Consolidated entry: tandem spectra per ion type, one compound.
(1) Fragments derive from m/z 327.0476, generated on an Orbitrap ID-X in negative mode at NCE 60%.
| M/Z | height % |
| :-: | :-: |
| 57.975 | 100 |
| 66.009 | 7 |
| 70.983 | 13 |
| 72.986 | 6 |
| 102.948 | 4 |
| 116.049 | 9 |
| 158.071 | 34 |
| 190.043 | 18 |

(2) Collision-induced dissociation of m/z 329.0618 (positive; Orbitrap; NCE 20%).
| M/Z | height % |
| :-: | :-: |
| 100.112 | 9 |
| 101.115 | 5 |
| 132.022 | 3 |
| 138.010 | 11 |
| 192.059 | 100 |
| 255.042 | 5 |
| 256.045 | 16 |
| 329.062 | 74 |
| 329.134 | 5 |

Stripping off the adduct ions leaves 328.0549 from 327.0476 as [M-H]-; 328.0545 from 329.0618 as [M+H]+.
{"formula": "C16H13ClN4S", "fragments": "from the [M+H]+ precursor, 192.059 C9H10N3S+, 138.010 C7H5ClN+", "smiles": "Clc1ccccc1C1Nn2c(Cc3ccccc3)nnc2S1"}
